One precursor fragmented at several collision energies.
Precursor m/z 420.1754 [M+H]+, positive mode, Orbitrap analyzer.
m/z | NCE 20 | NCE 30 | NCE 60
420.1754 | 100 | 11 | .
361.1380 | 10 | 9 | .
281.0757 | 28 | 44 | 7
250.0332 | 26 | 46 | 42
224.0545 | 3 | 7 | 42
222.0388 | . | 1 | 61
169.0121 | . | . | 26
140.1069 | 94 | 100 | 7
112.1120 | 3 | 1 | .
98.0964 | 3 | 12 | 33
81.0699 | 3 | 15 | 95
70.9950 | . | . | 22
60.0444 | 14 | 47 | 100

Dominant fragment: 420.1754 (C21H27FN3O3S+) at low energy, 60.0444 (C2H6NO+) at high energy.
1. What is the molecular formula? C21H26FN3O3S
2. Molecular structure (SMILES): COc1ccc(-c2nc(C)c(C(=O)N(C)C3CCC(NC(C)=O)CC3)s2)c(F)c1
